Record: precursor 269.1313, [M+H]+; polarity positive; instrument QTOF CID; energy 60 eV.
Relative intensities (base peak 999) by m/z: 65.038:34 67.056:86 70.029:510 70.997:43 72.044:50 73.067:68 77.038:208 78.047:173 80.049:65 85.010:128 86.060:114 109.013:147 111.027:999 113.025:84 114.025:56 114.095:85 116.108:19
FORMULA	C13H20N2O2S
RDBE	5
NAME	2,3-dimethyl-N-[(3-methylthiophen-2-yl)methyl]morpholine-4-carboxamide
SMILES	Cc1ccsc1CNC(=O)N1CCOC(C)C1C
